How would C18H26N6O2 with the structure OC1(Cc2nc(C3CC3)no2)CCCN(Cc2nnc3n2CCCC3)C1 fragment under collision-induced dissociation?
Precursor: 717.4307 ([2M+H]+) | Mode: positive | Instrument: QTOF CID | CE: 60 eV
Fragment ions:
intense (30-100%):
236.1397 [C12H18N3O2+]
moderate (5-30%):
124.0877 [C6H10N3+] 359.2186 [C18H27N6O2+]
faint (0-5%):
218.1288 [C12H16N3O+] 112.0757 [C6H10NO+] 257.1385 341.2086 [C18H25N6O+]
